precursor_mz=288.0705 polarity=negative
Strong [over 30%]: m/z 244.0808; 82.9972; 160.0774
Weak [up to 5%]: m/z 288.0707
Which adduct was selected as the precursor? [M-H]-. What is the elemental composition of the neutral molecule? C15H15NO3S. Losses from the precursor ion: CO2 (carbon dioxide) to 244.0808. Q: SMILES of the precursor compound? CC(C)(C(=O)O)c1ccc(NC(=O)c2cccs2)cc1. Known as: 2-methyl-2-[4-(thiophene-2-amido)phenyl]propanoic acid. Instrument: Bruker timsTOF Pro 2. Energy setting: stepped 20/40/60 eV. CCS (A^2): 170.9.
